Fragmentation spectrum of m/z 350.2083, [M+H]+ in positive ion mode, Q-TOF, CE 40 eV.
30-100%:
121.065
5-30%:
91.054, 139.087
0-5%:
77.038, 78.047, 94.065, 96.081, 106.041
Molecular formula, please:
C18H27N3O4
SMILES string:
COc1cccc(COC(C)C(=O)NC2CCN(CC(N)=O)CC2)c1
